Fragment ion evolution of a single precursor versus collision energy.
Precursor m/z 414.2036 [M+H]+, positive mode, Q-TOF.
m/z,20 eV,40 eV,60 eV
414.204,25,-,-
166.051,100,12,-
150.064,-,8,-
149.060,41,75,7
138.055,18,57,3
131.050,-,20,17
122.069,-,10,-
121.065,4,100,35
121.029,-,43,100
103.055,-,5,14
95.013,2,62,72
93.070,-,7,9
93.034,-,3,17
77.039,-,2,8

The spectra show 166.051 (C8H8NO3+) as the strongest signal at low energy, with 121.029 (C7H5O2+) taking its place at high energy.
Fragments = 166.051 C8H8NO3+, 149.060 C9H9O2+, 138.055 C7H8NO2+, 131.050 C9H7O+, 121.065 C8H9O+, 121.029 C7H5O2+, 103.055 C8H7+, 95.013 C5H3O2+
Formula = C22H27N3O5
Name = N-[1-(2-ethoxybenzoyl)piperidin-4-yl]-2-[1-(furan-2-yl)-N-methylformamido]acetamide
Smiles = CCOc1ccccc1C(=O)N1CCC(NC(=O)CN(C)C(=O)c2ccco2)CC1
